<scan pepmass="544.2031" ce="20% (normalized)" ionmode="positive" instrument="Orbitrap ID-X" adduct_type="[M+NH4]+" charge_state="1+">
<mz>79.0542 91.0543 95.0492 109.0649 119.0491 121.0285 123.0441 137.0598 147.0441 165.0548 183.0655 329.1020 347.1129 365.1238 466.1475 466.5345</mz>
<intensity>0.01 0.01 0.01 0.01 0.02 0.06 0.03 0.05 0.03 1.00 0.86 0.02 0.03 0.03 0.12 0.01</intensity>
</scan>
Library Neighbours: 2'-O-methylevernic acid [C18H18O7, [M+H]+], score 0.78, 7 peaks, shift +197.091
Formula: C24H30O13
Class: Phenylpropanoids and polyketides > Tannins > Hydrolyzable tannins
Np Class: Terpenoids / Monoterpenoids / Iridoids monoterpenoids
Smiles: COc1ccc(C(=O)OC2C3C=COC(OC4OC(CO)C(O)C(O)C4O)C3C3(CO)OC23)cc1OC
Name: 6-O-Veratroylcatalpol
